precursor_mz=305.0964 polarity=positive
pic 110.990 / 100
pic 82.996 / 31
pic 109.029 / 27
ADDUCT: [M+H]+
FORMULA: C15H16N2O3S
FRAGMENTS: 110.990 C5H3OS+, 109.029 C6H5O2+, 82.996 C4H3S+
GROUPS: amide, piperazine, furan, thiophene
SMILES: Cc1ccc(C(=O)N2CCN(C(=O)c3ccsc3)CC2)o1
INSTRUMENT: Bruker timsTOF Pro 2
COLLISION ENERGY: 60 eV
CCS: 172.1
